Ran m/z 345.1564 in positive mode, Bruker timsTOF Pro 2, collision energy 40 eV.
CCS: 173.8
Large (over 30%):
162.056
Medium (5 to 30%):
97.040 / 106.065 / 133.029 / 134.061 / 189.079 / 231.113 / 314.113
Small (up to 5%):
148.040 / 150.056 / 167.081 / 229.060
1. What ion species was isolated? [M+H]+
2. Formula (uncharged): C17H20N4O4
3. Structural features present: amide; benzene ring; pyrazole
4. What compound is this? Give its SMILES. CNC(=O)c1cccc(C(=O)NC2COCC2Oc2cnn(C)c2)c1
